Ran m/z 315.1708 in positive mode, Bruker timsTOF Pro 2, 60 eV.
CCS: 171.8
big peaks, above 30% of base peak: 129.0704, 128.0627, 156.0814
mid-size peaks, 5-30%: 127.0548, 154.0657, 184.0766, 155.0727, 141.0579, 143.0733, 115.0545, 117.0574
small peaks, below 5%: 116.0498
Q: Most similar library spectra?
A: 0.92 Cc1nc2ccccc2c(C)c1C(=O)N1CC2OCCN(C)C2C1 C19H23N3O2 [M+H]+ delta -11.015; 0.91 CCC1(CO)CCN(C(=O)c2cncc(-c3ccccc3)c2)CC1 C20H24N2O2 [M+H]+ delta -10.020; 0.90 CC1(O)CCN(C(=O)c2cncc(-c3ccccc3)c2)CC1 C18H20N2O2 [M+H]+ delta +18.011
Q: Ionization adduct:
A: [M+H]+
Q: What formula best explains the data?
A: C18H22N2O3
Q: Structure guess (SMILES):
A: COCC1CN(C(=O)c2c(C)nc3ccccc3c2C)CCO1
Q: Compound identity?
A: 3-[2-(methoxymethyl)morpholine-4-carbonyl]-2,4-dimethylquinoline
